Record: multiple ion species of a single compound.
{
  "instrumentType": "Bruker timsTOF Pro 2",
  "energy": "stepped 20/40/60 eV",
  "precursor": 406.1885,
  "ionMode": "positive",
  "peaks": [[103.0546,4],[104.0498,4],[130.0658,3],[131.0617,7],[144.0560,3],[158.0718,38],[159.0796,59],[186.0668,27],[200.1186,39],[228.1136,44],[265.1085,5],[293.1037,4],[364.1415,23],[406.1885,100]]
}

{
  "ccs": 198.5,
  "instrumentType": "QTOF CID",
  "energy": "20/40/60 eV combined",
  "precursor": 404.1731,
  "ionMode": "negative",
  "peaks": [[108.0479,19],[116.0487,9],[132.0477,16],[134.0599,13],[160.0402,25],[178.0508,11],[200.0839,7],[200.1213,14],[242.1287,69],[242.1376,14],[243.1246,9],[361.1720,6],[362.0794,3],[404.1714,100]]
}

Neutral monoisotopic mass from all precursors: 405.1812 from 406.1885 as [M+H]+, 405.1804 from 404.1731 as [M-H]-.
1. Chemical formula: C22H23N5O3
2. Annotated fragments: from the [M+H]+ precursor, 364.1415 C19H18N5O3+; 228.1136 C13H14N3O+; 200.1186 C12H14N3+; 186.0668 C10H8N3O+; 158.0718 C9H8N3+
3. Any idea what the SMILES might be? CC(C)n1ncc2c(C(=O)N3CC(C(N)=O)Oc4ccccc43)cc(C3CC3)nc21
